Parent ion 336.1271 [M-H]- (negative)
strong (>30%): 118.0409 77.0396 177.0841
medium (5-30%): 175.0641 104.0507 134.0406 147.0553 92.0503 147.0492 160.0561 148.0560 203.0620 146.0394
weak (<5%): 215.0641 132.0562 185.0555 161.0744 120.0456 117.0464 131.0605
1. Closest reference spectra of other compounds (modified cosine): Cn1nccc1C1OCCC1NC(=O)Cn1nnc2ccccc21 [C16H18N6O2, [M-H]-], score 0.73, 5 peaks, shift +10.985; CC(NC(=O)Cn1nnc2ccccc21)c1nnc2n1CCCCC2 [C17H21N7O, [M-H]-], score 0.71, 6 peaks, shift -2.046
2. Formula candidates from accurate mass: C12H21ClF5N3 (-0.1 ppm), C18H16FN5O (+1.4 ppm), C10H20F5N5S (-4.7 ppm), C16H26Cl2FNO (-9.4 ppm); 50 CHNOPSFCl formulas within 10 ppm
3. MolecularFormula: C18H16FN5O
4. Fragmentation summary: 177.0841 C10H10FN2-; 175.0641 C8H7N4O-; 147.0492 C9H6FN-; 134.0406 C8H5FN-; 118.0409 C6H4N3-
5. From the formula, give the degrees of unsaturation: 13
6. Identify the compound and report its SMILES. O=C(Cn1nnc2ccccc21)NCCc1c[nH]c2ccc(F)cc12
7. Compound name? 2-(1H-1,2,3-benzotriazol-1-yl)-N-[2-(5-fluoro-1H-indol-3-yl)ethyl]acetamide
8. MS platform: Bruker timsTOF Pro 2
9. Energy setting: 40 eV
10. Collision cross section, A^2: 172.4
